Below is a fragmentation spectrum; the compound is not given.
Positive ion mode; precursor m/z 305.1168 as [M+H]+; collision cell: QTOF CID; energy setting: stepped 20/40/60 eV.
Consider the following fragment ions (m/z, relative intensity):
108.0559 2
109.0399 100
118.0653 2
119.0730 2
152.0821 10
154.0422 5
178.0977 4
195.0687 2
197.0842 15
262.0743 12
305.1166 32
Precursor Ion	C15H18ClN4O+
Formula	C15H17ClN4O
Groups	amide; aniline nitrogen; benzene ring; piperazine; pyrazole; aryl chloride
Smiles	Cc1cc(C(=O)N2CCN(c3cccc(Cl)c3)CC2)[nH]n1
Name	1-(3-chlorophenyl)-4-(3-methyl-1H-pyrazole-5-carbonyl)piperazine
